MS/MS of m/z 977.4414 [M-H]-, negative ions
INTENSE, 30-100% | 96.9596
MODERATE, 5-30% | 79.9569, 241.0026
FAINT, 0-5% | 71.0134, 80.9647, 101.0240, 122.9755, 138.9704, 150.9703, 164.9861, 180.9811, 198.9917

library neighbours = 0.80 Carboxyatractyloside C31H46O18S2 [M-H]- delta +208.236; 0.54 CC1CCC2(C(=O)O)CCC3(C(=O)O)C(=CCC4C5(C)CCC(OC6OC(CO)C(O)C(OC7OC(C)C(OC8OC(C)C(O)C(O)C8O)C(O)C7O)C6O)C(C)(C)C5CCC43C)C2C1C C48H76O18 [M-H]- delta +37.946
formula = C46H74O20S
precursor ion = C46H73O20S-
fragments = 241.0026 C6H9O8S-, 150.9703 C3H3O5S-, 96.9596 HO4S-, 79.9569 O3S-
class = Lipids and lipid-like molecules / Prenol lipids
np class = Terpenoids > Triterpenoids > Dammarane and Protostane triterpenoids
name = Bacopaside I
smiles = CC(C)=CC1COC23CC4(CO2)C(CCC2C5(C)CCC(OC6OCC(O)C(OC7OC(COS(=O)(=O)O)C(O)C(O)C7O)C6OC6OC(CO)C(O)C6O)C(C)(C)C5CCC24C)C3C1(C)O
reported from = Bacopa monnieri, Bacopa crenata
instrument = Orbitrap ID-X
collision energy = NCE 60%
